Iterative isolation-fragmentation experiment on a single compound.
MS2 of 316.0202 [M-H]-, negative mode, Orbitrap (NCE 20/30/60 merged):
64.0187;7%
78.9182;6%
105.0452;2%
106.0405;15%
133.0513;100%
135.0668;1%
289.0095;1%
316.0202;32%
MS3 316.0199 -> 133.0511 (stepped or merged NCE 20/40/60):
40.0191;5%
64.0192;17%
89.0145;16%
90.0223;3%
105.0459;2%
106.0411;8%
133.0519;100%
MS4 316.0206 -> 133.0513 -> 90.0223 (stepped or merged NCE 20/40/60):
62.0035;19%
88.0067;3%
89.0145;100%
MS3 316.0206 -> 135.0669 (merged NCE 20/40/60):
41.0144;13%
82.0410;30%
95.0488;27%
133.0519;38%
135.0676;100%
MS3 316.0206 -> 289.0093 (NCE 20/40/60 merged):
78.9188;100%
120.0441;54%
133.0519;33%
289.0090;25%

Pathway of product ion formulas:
C13H11BrN5- -(C7H6BrN)-> C6H5N4- -(CH3N2)-> C5H2N2-
C13H11BrN5- -(C7H4BrN)-> C6H7N4-
C13H11BrN5- -(CHN)-> C12H10BrN4-
Q: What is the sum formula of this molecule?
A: C13H12BrN5
Q: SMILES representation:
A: Cc1nnc2ccc(NCc3ccc(Br)cc3)nn12
